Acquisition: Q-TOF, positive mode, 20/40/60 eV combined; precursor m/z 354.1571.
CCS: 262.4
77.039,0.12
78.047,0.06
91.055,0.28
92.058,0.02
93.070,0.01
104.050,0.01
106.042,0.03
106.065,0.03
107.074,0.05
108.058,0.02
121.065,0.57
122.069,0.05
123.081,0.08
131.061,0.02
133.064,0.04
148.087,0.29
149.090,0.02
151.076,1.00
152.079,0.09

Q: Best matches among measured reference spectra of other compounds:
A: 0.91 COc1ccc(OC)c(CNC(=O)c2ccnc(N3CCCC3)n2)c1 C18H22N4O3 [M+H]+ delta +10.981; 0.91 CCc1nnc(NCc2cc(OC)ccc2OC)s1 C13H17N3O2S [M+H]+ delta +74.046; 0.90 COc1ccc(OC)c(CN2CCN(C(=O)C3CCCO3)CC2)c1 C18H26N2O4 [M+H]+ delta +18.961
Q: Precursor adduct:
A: [M+H]+
Q: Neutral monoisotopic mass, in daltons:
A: 353.1488
Q: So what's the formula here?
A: C18H19N5O3
Q: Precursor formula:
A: C18H20N5O3+
Q: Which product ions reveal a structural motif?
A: 91.055 = benzyl/tropylium; 77.039 = phenyl
Q: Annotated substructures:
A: amide, methoxy, benzene ring
Q: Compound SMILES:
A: n1nncn1-c1cc(NC(=O)Cc2cc(OC)ccc2OC)ccc1C
